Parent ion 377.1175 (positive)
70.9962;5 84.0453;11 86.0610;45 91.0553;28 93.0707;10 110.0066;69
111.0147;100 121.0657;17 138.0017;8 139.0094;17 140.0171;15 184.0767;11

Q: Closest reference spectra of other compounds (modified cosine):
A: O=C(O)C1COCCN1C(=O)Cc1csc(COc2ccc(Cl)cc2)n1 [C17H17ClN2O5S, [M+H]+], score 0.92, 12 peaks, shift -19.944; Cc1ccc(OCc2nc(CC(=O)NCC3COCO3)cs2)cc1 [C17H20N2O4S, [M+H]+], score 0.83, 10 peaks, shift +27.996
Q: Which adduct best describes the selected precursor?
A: [M+H]+
Q: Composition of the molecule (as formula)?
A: C18H20N2O5S
Q: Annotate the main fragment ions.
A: 111.0147 C5H5NS+; 110.0066 C5H4NS+; 86.0610 C4H8NO+
Q: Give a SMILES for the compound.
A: s1cc(CC(=O)N2CCOCC2C(=O)O)nc1COc1ccc(C)cc1
Q: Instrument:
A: Bruker timsTOF Pro 2
Q: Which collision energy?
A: 60 eV
Q: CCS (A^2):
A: 191.0
